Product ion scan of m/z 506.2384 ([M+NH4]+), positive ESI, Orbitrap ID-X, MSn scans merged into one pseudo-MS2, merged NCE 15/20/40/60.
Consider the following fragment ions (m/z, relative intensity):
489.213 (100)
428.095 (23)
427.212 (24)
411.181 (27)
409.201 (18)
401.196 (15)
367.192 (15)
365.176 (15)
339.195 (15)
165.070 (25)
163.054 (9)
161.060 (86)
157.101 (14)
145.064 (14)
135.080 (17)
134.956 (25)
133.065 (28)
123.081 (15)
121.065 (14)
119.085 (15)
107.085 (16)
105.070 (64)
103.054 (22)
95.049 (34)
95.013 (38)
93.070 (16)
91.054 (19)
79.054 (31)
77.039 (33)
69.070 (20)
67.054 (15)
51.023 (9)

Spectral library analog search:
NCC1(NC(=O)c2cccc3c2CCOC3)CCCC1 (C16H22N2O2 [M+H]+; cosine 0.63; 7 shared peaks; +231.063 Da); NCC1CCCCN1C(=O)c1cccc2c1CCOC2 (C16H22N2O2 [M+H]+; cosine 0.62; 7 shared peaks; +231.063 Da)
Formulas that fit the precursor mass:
C26H32O9 (-0.1 ppm), C27H36O4S2 (-1.9 ppm), C19H35ClF2N4O4S (+2.1 ppm), C17H37N4O8PS (-4.9 ppm); 140 CHNOPSFCl formulas within 5 ppm
Formula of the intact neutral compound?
C26H32O9
Which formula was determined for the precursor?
C26H36NO9+
Structural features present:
lactone; ketone; alcohol; furan; epoxide
Can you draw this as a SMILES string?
CC1(C)OC(=O)CC(O)C2(C)C1CC(=O)C1(C)C2C(O)CC2(C)C(c3ccoc3)OC(=O)C3OC321
Organisms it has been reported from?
Clausena excavata
